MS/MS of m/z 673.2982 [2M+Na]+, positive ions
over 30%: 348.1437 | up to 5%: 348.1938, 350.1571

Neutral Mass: 325.1539
Formula: C17H19N5O2
Instrument: Bruker timsTOF Pro 2
Collision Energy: 40 eV
Ccs: 243.3
